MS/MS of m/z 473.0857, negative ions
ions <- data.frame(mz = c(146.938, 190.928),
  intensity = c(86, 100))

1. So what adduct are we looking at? [M+Cl]-
2. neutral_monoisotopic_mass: 438.1162
3. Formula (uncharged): C20H22O11
4. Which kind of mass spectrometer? Orbitrap ID-X
5. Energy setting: 30% (normalized)
